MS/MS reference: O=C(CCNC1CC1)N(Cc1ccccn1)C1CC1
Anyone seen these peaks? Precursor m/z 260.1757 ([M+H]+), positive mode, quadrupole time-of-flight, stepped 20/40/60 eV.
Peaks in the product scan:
mz,intensity,formula
70.0657,16,C4H8N+
92.0499,36,C6H6N+
93.0576,21,C6H7N+
112.0761,18,C6H10NO+
117.0577,6,C8H7N+
132.0814,7,C9H10N+
149.1076,100,C9H13N2+
161.1076,5,C10H13N2+
189.1390,2,
191.1181,4,C11H15N2O+
203.1181,39,C12H15N2O+
260.1763,5,C15H22N3O+
